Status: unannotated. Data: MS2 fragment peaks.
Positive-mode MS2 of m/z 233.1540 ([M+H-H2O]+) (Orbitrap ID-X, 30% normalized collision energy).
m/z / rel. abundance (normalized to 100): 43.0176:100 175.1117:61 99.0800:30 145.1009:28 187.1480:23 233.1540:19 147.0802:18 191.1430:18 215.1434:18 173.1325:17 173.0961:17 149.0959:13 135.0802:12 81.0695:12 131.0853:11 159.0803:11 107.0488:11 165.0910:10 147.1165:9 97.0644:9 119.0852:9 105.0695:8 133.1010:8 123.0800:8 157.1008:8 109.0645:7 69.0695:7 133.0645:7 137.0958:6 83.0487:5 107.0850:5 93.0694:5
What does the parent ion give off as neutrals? H2O (water) to 215.1434; C4H8O2 (C4H8O2) to 145.1009. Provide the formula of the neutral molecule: C15H22O3. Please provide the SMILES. CC1=CC(=O)C(=C(C)C)CC2(O)C1CCC2(C)O. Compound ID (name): Procurcumadiol. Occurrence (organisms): Curcuma phaeocaulis, Curcuma longa.
